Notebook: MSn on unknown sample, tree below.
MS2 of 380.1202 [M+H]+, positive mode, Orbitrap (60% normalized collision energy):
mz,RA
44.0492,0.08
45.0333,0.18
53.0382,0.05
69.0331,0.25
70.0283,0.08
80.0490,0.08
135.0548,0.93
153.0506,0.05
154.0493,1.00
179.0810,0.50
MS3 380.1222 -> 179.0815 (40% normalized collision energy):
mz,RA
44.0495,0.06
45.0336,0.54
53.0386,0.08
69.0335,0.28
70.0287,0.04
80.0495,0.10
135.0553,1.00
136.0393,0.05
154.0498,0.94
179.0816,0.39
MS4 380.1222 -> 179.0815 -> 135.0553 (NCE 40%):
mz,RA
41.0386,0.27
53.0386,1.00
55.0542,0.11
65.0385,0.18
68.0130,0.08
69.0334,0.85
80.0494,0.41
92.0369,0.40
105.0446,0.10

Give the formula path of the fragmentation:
C18H17F3N3O3+ -(C9H6F3NO)-> C9H11N2O2+ -(C2H4O)-> C7H7N2O+
{"formula": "C18H16F3N3O3", "smiles": "O=C1NCCN(C(=O)c2cc(C3CC3)on2)C1c1ccc(C(F)(F)F)cc1"}
